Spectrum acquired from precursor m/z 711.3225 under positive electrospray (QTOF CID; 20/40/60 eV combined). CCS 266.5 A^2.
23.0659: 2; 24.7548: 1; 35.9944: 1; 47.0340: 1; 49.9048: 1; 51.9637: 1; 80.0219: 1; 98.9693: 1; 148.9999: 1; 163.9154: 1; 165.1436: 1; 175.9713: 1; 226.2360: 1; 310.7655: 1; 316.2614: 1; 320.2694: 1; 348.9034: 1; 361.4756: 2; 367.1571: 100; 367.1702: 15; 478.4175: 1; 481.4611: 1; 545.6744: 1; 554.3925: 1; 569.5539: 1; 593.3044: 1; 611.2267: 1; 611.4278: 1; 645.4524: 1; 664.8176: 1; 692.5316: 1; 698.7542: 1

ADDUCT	[2M+Na]+
FORMULA	C18H24N4OS
FRAGMENTS	367.1571 C18H24N4NaOS+
RDBE	9
GROUPS	amide; thiophene
SMILES	O=C(NCCc1nnc2n1CCC2)c1cc2c(s1)CCCCCC2
